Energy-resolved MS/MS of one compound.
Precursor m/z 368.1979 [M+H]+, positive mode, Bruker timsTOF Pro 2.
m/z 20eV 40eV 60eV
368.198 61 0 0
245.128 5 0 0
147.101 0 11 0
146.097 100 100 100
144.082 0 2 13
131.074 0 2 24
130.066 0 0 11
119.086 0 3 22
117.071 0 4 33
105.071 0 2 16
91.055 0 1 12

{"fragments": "146.097 C10H12N+, 144.082 C10H10N+, 131.074 C9H9N+, 130.066 C9H8N+, 119.086 C9H11+, 117.071 C9H9+, 105.071 C8H9+, 91.055 C7H7+", "formula": "C21H25N3O3", "smiles": "C1c2ccccc2CCN1CC(=O)N(C)CC(=O)Nc1cccc(OC)c1"}
